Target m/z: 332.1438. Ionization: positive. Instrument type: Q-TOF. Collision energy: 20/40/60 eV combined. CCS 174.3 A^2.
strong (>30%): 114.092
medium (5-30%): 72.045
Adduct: [M+H]+
Candidate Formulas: C12H24F3N3S2 (+0.5 ppm), C10H21N9S2 (+1.2 ppm), C17H18F5N (+1.8 ppm), C11H20F3N3O5 (+3.1 ppm), C17H21N3O2S (+3.2 ppm); 54 CHNOPSFCl formulas within 10 ppm
Formula: C17H21N3O2S
Precursor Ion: C17H22N3O2S+
Fragments: 114.092 C6H12NO+; 72.045 C3H6NO+
Groups: amide, thioether, benzene ring, pyrimidine
Smiles: Cc1c(-c2ccccc2)[nH]c(SCCCC(=O)N(C)C)nc1=O
Name: N,N-dimethyl-4-[(5-methyl-4-oxo-6-phenyl-1,4-dihydropyrimidin-2-yl)sulfanyl]butanamide
